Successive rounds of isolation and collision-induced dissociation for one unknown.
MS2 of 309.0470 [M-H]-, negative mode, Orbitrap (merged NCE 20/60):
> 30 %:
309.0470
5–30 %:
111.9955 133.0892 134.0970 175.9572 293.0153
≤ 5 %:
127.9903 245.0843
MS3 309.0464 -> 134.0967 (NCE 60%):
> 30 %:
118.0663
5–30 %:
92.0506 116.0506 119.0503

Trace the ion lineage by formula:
C14H14ClN2O2S- -(C5H2ClNO2S)-> C9H12N-
FORMULA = C14H15ClN2O2S
SMILES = CC(C)c1ccc(NS(=O)(=O)c2ccc(Cl)nc2)cc1
NAME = 6-chloro-N-(4-isopropylphenyl)-3-pyridinesulfonamide
